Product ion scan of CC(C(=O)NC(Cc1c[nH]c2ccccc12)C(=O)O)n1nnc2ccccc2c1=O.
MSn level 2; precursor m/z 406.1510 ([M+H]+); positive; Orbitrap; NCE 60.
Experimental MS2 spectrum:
medium (5-30%): 44.0495 [C2H6N+] 121.0284 143.0856 154.0652 [C11H8N+] 155.0730 [C11H9N+] 158.0966 234.0915
strong (30-100%): 118.0651 [C8H8N+] 130.0652 [C9H8N+] 146.0601 168.0810 220.0760
